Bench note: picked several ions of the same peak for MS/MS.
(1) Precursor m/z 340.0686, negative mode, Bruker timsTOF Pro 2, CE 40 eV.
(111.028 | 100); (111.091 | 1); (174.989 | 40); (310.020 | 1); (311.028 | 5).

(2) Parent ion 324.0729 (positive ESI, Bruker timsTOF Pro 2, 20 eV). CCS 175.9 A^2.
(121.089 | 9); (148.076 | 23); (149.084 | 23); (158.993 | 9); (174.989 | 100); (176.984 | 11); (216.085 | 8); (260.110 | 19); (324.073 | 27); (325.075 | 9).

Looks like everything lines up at 341.0759 from 340.0686 as [M-H]-, 341.0762 from 324.0729 as [M+H-H2O]+ neutral.
1. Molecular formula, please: C15H19NO4S2
2. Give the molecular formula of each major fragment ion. from the [M-H]- precursor, 311.028 C13H13NO4S2-, 174.989 C6H7O2S2-, 111.028 C6H7S-
3. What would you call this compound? N-[4-ethoxy-3-(hydroxymethyl)phenyl]-5-ethylthiophene-2-sulfonamide
4. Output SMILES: CCOc1ccc(NS(=O)(=O)c2ccc(CC)s2)cc1CO
